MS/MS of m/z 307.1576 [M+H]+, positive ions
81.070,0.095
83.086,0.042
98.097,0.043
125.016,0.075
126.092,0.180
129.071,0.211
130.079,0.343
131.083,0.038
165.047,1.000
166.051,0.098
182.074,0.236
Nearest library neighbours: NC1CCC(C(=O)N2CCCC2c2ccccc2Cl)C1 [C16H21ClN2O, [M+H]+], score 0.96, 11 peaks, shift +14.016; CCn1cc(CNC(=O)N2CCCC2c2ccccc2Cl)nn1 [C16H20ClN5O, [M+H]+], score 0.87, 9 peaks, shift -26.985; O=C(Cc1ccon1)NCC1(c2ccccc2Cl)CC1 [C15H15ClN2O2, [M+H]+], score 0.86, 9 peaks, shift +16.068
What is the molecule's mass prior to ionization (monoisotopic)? 306.1499
Proposed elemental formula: C17H23ClN2O
Main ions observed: 182.074 C10H13ClN+, 165.047 C10H10Cl+, 130.079 C10H10+, 129.071 C10H9+, 126.092 C7H12NO+, 125.016 C7H6Cl+, 98.097 C6H12N+, 81.070 C6H9+
Structure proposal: NC1CCCC(C(=O)N2CCCC2c2ccccc2Cl)C1
MS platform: Bruker timsTOF Pro 2
Collision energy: 40 eV
CCS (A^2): 171.3
